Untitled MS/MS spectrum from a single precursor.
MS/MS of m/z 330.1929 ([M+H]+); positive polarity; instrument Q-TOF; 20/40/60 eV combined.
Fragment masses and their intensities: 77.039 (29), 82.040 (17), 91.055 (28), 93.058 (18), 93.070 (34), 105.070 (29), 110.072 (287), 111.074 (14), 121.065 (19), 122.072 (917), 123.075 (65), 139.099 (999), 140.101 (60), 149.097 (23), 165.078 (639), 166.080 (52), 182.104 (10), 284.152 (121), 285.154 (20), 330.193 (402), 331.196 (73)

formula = C17H23N5O2
smiles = CCOCc1ccc(CNC(=O)NCc2nnc3n2CCC3)cc1
